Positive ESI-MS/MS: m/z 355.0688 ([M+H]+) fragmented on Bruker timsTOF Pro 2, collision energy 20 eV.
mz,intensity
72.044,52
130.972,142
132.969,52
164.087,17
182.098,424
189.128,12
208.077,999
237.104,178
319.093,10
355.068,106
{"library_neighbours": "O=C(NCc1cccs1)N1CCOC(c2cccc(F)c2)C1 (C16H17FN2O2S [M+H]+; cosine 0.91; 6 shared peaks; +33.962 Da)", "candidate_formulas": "C16H16ClFN2O2S (+2.9 ppm), C13H14ClF3N2O4 (+5.9 ppm), C11H8F2N8O4 (-6.0 ppm); 147 CHNOPSFCl formulas within 10 ppm", "formula": "C16H16ClFN2O2S", "smiles": "O=C(NCc1ccc(Cl)s1)N1CCOC(c2ccccc2F)C1"}
